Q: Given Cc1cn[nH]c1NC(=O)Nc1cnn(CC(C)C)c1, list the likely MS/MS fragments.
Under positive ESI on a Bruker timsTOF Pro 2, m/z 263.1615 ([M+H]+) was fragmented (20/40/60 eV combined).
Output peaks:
# HIGH
124.051 [C5H6N3O+]	140.119 [C7H14N3+]	263.162 [C12H19N6O+]
# MID
84.057 [C3H6N3+]	96.056 [C4H6N3+]	98.072 [C4H8N3+]	110.036 [C4H4N3O+]	166.099 [C8H12N3O+]
